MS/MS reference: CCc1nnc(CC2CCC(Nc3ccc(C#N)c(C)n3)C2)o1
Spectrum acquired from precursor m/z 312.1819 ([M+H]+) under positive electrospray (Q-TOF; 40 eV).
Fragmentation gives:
strong (>30%): 113.0718 134.0724 179.1192
medium (5-30%): 117.0456 81.0704
weak (<5%): 239.1296 71.0608 79.0548 125.0715 294.1711 137.1086 67.0551 133.0635 90.0342 256.1554 106.0662
